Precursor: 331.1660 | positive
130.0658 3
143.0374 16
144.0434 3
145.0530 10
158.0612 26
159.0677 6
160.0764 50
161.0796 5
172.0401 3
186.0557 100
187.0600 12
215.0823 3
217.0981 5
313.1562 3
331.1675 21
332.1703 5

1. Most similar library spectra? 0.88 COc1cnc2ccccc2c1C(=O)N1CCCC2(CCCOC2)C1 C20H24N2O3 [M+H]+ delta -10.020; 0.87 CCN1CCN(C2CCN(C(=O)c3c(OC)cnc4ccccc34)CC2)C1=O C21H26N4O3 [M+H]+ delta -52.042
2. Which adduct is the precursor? [M+H]+
3. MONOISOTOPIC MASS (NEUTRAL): 330.1580
4. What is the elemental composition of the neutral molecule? C18H22N2O4
5. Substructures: amide; alcohol; methoxy; benzene ring; pyridine
6. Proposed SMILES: C1COCCC1(O)CN(C)C(=O)c1c(OC)cnc2ccccc12
7. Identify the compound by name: N-[(4-hydroxyoxan-4-yl)methyl]-3-methoxy-N-methylquinoline-4-carboxamide
8. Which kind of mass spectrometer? Bruker timsTOF Pro 2
9. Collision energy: 40 eV
10. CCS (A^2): 179.8
